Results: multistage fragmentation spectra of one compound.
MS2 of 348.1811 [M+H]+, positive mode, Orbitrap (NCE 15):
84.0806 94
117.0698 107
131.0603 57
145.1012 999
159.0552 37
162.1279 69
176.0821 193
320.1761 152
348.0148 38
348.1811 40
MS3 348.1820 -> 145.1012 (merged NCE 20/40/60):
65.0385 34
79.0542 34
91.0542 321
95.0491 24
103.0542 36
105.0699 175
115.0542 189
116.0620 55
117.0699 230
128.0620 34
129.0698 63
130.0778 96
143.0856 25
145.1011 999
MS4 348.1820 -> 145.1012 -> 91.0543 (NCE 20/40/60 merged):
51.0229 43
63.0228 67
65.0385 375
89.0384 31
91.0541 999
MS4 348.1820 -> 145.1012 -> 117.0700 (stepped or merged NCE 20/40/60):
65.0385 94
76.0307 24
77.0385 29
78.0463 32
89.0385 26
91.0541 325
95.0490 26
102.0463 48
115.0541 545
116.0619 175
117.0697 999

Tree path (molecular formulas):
C20H22N5O+ -(C9H9N5O)-> C11H13+ -(C4H6)-> C7H7+
C20H22N5O+ -(C9H9N5O)-> C11H13+ -(C2H4)-> C9H9+
Give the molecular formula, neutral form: C20H21N5O
Identify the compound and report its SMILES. CC1(c2ccccc2)CC(NC(=O)Cc2ccc(-n3cnnn3)cc2)C1
